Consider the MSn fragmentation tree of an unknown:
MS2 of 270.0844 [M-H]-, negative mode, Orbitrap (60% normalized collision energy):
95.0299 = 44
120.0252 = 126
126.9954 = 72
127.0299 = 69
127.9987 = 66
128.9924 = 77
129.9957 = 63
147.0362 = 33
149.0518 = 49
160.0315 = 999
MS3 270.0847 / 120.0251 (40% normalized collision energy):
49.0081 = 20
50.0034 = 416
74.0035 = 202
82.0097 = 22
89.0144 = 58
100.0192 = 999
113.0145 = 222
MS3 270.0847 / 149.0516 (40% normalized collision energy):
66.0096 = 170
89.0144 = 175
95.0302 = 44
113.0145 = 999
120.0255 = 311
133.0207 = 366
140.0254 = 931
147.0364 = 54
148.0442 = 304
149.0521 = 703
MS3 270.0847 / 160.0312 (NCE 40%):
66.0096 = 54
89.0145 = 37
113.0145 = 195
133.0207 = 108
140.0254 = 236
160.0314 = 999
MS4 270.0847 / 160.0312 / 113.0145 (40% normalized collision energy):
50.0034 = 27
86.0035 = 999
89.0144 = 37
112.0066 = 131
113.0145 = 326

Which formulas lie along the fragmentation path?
C15H10F2N3-, minus C7H4FN gives C8H6FN2-
C15H10F2N3-, minus C7H7F gives C8H3FN3-, minus CH2FN gives C7HN2-
Formula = C15H11F2N3
Smiles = Fc1ccc(CNc2ncnc3ccc(F)cc23)cc1
Name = Spautin-1
